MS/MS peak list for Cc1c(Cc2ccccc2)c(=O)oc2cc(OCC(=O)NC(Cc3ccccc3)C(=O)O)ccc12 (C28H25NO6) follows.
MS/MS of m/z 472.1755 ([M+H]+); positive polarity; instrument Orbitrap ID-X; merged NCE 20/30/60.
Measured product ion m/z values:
472.174:211 426.169:274 394.128:58 348.123:59 279.101:138 221.096:97 189.054:346 178.078:87 132.081:999 130.065:142 120.081:323 117.057:129 115.054:78 105.070:324 103.054:58 91.054:199
